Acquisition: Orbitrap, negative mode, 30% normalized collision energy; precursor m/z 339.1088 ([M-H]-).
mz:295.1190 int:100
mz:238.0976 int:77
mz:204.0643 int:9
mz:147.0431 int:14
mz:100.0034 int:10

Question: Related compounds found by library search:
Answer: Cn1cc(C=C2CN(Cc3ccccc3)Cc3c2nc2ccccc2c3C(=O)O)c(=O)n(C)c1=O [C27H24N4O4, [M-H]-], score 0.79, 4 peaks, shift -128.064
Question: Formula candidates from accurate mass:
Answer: C19H23Cl2F (0.0 ppm), C11H17N8O3P (-0.1 ppm), C17H16N4O4 (-3.2 ppm), C10H21F4N2O4P (-4.2 ppm), C17H21FO4S (+4.8 ppm); 37 CHNOPSFCl formulas within 5 ppm
Question: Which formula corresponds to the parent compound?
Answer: C17H16N4O4
Question: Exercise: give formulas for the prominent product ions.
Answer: 295.1190 C16H15N4O2-, 238.0976 C14H12N3O-, 204.0643 C9H8N4O2-, 147.0431 C7H5N3O-, 100.0034 C3H2NO3-
Question: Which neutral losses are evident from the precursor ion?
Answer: CO2 (carbon dioxide) to 295.1190
Question: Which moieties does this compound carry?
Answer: carboxylic acid; amide; benzene ring; pyridine
Question: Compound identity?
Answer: Enarodustat
Question: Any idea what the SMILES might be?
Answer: O=C(O)CNC(=O)c1c(=O)cc(CCc2ccccc2)n2[nH]cnc12
